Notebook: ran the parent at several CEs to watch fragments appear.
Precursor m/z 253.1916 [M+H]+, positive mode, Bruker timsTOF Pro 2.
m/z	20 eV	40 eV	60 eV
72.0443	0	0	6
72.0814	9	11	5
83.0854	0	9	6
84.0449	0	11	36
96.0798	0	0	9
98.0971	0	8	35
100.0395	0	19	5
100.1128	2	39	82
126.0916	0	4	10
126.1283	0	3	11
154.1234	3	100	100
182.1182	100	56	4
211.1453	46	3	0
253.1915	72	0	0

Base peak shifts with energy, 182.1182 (C10H16NO2+) first, then 154.1234 (C9H16NO+) at the top of the ramp.
Question: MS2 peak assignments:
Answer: 211.1453 C11H19N2O2+; 182.1182 C10H16NO2+; 154.1234 C9H16NO+; 126.1283 C8H16N+; 126.0916 C7H12NO+; 100.1128 C6H14N+; 100.0395 C4H6NO2+; 98.0971 C6H12N+
Question: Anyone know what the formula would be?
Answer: C14H24N2O2
Question: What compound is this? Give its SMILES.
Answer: CC(C)N1CC(C(=O)N2CCC(C)(C)C2)CC1=O
